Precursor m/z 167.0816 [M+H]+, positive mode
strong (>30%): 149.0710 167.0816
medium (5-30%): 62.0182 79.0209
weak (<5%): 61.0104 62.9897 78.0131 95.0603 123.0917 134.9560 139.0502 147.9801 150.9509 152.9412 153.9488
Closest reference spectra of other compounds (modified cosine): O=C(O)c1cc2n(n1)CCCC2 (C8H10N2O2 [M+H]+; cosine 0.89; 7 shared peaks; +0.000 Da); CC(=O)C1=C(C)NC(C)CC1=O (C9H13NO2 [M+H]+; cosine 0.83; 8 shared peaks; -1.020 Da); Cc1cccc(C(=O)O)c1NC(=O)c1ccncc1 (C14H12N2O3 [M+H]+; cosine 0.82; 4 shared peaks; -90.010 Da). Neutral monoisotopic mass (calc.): 166.0742. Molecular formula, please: C8H10N2O2. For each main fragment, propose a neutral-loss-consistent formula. 149.0710 C8H9N2O+, 139.0502 C6H7N2O2+. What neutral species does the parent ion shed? H2O (water) to 149.0710, C2H4 (ethylene) to 139.0502. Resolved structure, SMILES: Cn1nc(C(=O)O)cc1C1CC1. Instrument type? Orbitrap ID-X. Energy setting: NCE 20%.
